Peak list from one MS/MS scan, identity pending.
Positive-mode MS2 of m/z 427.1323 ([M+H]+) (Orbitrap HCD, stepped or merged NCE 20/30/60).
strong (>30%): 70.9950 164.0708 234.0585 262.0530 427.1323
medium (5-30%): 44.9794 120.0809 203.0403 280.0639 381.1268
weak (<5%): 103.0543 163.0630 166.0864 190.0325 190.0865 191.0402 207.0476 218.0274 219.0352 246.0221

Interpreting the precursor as [M+H]+ gives M = 427.1323 - 1.0073, i.e. 426.1250 Da.
There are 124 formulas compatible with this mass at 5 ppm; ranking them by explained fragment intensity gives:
C22H22N2O5S +0.2 ppm, 100%
C20H24F2N2O2S2 +0.7 ppm, 99%
C12H20F2N8O5S +1.1 ppm, 98%
C15H22N8O3S2 -1.4 ppm, 92%
C13H24FN6O5PS -0.1 ppm, 87%
C22H22N2O5S is favoured by the fragmentation data (+0.2 ppm; RDBE 13).
Observed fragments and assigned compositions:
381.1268 C21H21N2O3S+, loss of formic acid (or H2O + CO) (CH2O2)
262.0530 C13H12NO3S+, loss of C9H11NO2
234.0585 C12H12NO2S+, loss of C10H11NO3
219.0352 C11H9NO2S+, loss of C11H14NO3
203.0403 C11H9NOS+, loss of C11H14NO4
164.0708 C9H10NO2+, loss of C13H13NO3S
120.0809 C8H10N+, loss of C14H13NO5S; phenylalanine immonium
103.0543 C8H7+, loss of C14H16N2O5S
Note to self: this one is COc1cccc(-c2nc(CC(=O)NC(Cc3ccccc3)C(=O)O)cs2)c1OC, C22H22N2O5S.
